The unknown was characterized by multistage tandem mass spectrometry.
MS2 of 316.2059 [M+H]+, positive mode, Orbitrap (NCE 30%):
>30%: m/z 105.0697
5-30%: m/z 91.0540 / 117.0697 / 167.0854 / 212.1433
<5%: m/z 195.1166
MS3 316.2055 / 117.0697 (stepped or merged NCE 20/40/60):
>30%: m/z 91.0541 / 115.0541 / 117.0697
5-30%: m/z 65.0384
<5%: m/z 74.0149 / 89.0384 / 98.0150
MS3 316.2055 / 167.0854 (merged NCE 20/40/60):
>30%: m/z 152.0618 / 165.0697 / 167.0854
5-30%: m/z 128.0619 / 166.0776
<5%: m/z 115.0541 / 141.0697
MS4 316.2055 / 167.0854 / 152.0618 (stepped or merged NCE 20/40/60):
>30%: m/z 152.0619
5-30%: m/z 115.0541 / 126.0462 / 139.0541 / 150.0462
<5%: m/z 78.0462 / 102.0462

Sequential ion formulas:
C23H26N+, minus C14H17N gives C9H9+
C23H26N+, minus C10H15N gives C13H11+, minus CH3 gives C12H8+
Question: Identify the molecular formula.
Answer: C23H25N
Question: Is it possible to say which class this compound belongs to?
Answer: Benzene and substituted derivatives / Diphenylmethanes
Question: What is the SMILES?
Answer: c1ccccc1C(C)NCCC(c1ccccc1)c1ccccc1
Question: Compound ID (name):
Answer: fendiline
